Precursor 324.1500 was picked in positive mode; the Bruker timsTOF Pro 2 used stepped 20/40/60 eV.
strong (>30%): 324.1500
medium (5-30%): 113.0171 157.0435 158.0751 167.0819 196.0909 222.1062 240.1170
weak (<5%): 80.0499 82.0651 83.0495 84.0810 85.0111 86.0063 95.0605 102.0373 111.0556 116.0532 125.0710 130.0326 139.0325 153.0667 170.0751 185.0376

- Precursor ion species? [M+H]+
- Candidate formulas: C14H21N5O2S (+3.5 ppm), C11H19F2N5O4 (+6.8 ppm), C11H17N9O3 (-8.4 ppm); 36 CHNOPSFCl formulas within 10 ppm
- What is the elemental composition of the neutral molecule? C14H21N5O2S
- Ring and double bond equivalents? 7
- SMILES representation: Cc1noc(C2CCC(CNc3nc(C(C)(C)C)ns3)O2)n1
